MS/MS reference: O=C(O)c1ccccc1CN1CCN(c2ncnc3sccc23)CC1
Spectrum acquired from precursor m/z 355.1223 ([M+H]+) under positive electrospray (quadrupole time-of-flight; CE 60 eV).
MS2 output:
strong (>30%): 178.0440 135.0016 135.0448 204.0595 77.0388
medium (5-30%): 79.0546 91.0547 151.0327 152.0289 132.0451 164.0272 107.0496 176.0283 137.0167
Ion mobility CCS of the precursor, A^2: 183.6
